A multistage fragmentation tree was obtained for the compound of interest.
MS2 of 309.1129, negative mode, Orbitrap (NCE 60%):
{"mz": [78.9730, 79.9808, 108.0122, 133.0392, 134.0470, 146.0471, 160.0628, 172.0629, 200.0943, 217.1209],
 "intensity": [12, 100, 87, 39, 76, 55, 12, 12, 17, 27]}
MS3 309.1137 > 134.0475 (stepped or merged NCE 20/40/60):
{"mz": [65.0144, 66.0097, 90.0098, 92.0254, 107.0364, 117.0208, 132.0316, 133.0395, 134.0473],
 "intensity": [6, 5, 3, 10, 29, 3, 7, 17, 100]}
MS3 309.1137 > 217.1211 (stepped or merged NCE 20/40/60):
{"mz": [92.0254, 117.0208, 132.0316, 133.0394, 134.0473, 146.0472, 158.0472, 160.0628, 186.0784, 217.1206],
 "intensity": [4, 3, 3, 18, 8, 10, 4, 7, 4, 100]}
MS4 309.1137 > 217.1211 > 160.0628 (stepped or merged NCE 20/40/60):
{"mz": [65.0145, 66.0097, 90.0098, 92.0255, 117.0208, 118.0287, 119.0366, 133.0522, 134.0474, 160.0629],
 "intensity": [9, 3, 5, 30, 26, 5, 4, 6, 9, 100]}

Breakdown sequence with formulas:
C12H17N6O2S- -(C7H13NO2S)-> C5H4N5-
C12H17N6O2S- -(C2H4O2S)-> C10H13N6- -(C3H7N)-> C7H6N5-
Q: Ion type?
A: [M-H]-
Q: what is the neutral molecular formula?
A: C12H18N6O2S
Q: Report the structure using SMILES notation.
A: [nH]1cnc2ncnc(N3CCC(NS(=O)(=O)CC)CC3)c12
